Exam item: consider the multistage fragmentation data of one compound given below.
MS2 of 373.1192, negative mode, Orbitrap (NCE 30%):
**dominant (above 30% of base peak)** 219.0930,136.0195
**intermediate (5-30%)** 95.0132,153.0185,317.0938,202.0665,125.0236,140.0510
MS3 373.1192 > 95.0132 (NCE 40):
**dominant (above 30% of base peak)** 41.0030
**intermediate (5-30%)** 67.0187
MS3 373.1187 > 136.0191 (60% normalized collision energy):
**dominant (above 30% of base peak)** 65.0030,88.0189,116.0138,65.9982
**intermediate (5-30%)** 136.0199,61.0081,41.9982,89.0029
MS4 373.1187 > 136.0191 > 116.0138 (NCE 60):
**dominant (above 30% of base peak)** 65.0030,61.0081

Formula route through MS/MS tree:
C19H18FN2O5- -(C14H15FN2O3)-> C5H3O2-
How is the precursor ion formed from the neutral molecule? [M-H]-
So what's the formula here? C19H19FN2O5
Output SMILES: O=c1cc(CO)oc(CN2CCC(c3noc4cc(F)ccc34)CC2)c1O
